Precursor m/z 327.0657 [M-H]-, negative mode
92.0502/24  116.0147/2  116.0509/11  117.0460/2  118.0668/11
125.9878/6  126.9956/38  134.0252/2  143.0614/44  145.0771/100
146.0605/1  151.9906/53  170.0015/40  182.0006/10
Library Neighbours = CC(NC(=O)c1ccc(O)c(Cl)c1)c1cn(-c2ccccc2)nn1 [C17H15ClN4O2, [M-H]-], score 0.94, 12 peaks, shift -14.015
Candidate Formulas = C16H13ClN4O2 (+0.8 ppm), C14H17FN2O2S2 (+4.4 ppm), C11H13ClF4N4O (+4.8 ppm); 92 CHNOPSFCl formulas within 10 ppm
Formula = C16H13ClN4O2
Fragments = 170.0015 C7H5ClNO2-, 151.9906 C7H3ClNO-, 143.0614 C9H7N2-
Name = 3-chloro-4-hydroxy-N-[(1-phenyl-1H-1,2,3-triazol-4-yl)methyl]benzamide
Smiles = O=C(NCc1cn(-c2ccccc2)nn1)c1ccc(O)c(Cl)c1
Instrument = Bruker timsTOF Pro 2
Collision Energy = 40 eV
Ccs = 184.3
